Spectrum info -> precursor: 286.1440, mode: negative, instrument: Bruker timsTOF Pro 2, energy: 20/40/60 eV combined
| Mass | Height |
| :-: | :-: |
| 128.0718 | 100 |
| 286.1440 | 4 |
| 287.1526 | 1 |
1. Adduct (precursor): [M-H]-
2. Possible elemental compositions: C17H21NO3 (-3.0 ppm), C13H17N7O (+6.3 ppm), C9H22FN3O6 (+7.0 ppm), C18H19F2N (+9.5 ppm); 18 CHNOPSFCl formulas within 10 ppm
3. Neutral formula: C17H21NO3
4. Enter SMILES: Cc1ccc(C=CCC(=O)N2CCC(C(=O)O)CC2)cc1
